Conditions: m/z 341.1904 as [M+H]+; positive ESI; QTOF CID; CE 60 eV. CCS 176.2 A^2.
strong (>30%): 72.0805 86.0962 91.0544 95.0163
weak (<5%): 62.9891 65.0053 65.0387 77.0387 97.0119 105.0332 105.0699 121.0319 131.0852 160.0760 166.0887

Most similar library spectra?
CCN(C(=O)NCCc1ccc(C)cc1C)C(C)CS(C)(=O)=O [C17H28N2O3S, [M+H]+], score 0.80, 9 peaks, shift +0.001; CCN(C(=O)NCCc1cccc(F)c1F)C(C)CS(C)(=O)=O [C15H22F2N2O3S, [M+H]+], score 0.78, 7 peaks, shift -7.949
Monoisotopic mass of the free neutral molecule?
340.1821
Which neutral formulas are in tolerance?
C22H25FO2 (-2.2 ppm), C16H33ClO3S (-2.3 ppm), C13H27F2N4O2P (-2.5 ppm), C17H28N2O3S (+3.1 ppm); 39 CHNOPSFCl formulas within 10 ppm
Neutral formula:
C17H28N2O3S
Hydrogen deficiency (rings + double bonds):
5
Output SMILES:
CCN(C(=O)NCC(C)(C)c1ccccc1)C(C)CS(C)(=O)=O
Proposed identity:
3-ethyl-3-(1-methanesulfonylpropan-2-yl)-1-(2-methyl-2-phenylpropyl)urea
